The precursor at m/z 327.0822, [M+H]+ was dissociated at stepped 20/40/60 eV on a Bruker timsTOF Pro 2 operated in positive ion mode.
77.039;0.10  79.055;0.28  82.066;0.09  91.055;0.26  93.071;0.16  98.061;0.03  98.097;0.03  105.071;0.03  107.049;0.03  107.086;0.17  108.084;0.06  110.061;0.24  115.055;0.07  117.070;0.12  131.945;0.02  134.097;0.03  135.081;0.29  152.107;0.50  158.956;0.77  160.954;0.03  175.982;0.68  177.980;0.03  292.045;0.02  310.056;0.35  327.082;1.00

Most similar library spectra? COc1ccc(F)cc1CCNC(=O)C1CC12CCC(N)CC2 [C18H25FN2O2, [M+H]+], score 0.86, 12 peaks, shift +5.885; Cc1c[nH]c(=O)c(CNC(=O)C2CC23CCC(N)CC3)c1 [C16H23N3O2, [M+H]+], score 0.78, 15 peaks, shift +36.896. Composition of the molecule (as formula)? C13H19BrN4O. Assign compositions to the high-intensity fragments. 310.056 C13H17BrN3O+; 175.982 C4H7BrN3+; 158.956 C4H4BrN2+; 152.107 C9H14NO+; 135.081 C9H11O+; 110.061 C6H8NO+; 91.055 C7H7+; 79.055 C6H7+. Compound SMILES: c1(CNC(=O)C2CC23CCC(N)CC3)[nH]ncc1Br.
